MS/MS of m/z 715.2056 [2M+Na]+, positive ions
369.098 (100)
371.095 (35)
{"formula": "C18H19ClN2O3", "instrument": "Bruker timsTOF Pro 2", "collision_energy": "20 eV", "ccs": "262.0"}
